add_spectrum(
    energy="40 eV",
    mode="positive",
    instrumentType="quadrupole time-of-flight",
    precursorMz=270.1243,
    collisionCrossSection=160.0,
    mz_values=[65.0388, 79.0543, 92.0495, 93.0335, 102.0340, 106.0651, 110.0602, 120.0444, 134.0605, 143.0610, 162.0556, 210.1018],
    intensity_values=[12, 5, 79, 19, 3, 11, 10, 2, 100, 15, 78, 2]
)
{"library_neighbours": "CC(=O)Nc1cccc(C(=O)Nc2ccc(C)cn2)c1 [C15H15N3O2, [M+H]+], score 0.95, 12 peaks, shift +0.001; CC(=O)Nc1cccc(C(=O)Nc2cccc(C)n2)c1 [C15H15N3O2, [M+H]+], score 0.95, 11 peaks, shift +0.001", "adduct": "[M+H]+", "candidate_formulas": "C10H18F3N3S (-1.2 ppm), C15H15N3O2 (+2.2 ppm), C14H20ClNO2 (-4.6 ppm), C8H20FN5S2 (+9.7 ppm); 18 CHNOPSFCl formulas within 10 ppm", "formula": "C15H15N3O2", "fragments": "162.0556 C9H8NO2+; 134.0605 C8H8NO+; 106.0651 C7H8N+; 92.0495 C6H6N+; 79.0543 C6H7+", "smiles": "CC(=O)Nc1cccc(C(=O)Nc2ncccc2C)c1", "name": "3-acetamido-N-(3-methylpyridin-2-yl)benzamide"}
